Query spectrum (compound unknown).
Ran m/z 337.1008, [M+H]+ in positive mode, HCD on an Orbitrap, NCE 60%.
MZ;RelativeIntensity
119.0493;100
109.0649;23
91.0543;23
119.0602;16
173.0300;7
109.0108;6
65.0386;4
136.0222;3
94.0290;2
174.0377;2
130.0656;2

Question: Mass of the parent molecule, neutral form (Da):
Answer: 336.0932
Question: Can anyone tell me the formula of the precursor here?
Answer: C19H17N2O2S+
Question: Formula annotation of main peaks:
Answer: 119.0602 C7H7N2+, 119.0493 C8H7O+, 91.0543 C7H7+
Question: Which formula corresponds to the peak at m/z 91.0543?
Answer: C7H7+
Question: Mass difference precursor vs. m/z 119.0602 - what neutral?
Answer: C12H10O2S
Question: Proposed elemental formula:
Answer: C19H16N2O2S
Question: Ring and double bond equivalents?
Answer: 13
Question: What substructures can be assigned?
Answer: amide, benzene ring, furan, thiophene
Question: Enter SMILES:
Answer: Cc1cccc(C(=O)N2N=C(c3ccco3)CC2c2cccs2)c1
